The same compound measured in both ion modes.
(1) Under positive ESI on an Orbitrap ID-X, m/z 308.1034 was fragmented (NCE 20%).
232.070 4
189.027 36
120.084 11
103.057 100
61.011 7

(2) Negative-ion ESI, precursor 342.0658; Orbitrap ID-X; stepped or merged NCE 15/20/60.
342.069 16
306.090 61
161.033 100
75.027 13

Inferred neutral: 307.0961 from 308.1034 as [M+H]+; 307.0964 from 342.0658 as [M+Cl]-
Formula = C12H16F3N3OS
Fragments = from the [M+H]+ precursor, 232.070 C9H9F3N3O+; 189.027 C7H4F3N2O+; 120.084 C5H14NS+; 103.057 C5H11S+; 61.011 C2H5S+
Smiles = FC(F)(F)c1ccnc(NC(=O)NCCSC(C)C)c1
Name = 3-[2-(propan-2-ylsulfanyl)ethyl]-1-[4-(trifluoromethyl)pyridin-2-yl]urea
